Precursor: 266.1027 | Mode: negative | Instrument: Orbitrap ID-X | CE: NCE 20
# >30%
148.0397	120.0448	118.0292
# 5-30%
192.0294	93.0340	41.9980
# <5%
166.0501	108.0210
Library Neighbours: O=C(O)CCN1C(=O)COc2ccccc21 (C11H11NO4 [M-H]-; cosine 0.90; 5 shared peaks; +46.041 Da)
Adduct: [M-H]-
Neutral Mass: 267.1107
Formula: C13H17NO5
Groups: carboxylic acid, phenol, carbamate, benzene ring
Smiles: CC(C)(C)OC(=O)NC(C(=O)O)c1ccc(O)cc1
